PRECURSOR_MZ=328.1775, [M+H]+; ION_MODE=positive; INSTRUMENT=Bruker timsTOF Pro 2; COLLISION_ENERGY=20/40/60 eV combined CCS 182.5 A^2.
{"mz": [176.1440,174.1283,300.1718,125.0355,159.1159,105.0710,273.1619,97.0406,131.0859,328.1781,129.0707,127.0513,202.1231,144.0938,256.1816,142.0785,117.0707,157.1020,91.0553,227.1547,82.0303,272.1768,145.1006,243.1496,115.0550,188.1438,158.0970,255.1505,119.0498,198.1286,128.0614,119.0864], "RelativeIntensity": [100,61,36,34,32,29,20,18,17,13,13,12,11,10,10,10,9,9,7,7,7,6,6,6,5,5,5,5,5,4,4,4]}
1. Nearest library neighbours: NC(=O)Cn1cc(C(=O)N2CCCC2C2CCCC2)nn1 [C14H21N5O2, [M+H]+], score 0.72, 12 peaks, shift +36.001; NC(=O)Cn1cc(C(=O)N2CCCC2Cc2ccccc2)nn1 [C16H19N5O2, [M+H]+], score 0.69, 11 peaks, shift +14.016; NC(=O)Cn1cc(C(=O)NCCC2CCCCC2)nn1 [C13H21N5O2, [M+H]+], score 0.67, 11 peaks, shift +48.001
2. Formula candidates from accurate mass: C12H24F3N5S (-0.7 ppm), C17H21N5O2 (+2.1 ppm), C12H22ClN9 (+4.8 ppm), C11H26ClN5O4 (+8.8 ppm); 30 CHNOPSFCl formulas within 10 ppm
3. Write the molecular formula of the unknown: C17H21N5O2
4. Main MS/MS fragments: 176.1440 C12H18N+, 174.1283 C12H16N+, 159.1159 C12H15+
5. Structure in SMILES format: Cc1ccc(C2(C)CCN(C(=O)c3cn(CC(N)=O)nn3)C2)cc1
